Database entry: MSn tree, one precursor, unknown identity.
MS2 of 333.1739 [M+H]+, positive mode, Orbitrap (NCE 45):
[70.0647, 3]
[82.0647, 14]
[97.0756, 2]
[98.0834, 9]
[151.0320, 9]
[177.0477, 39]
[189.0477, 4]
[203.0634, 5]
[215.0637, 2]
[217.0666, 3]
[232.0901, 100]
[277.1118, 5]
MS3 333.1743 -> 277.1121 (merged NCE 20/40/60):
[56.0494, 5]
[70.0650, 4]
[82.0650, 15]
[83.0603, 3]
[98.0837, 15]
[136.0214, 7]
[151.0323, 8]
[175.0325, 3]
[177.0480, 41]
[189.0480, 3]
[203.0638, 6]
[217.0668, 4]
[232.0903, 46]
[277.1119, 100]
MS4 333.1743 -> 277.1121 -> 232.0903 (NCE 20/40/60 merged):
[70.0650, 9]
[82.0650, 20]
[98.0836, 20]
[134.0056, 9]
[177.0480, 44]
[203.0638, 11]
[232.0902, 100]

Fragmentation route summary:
C17H25N4OS+ -(C4H8)-> C13H17N4OS+ -(CH3NO)-> C12H14N3S+
1. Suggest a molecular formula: C17H24N4OS
2. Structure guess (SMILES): CC(C)(C)NC(=O)CN1CCN(c2nsc3ccccc23)CC1
3. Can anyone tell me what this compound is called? 2-[4-(1,2-benzothiazol-3-yl)piperazin-1-yl]-N-tert-butylacetamide
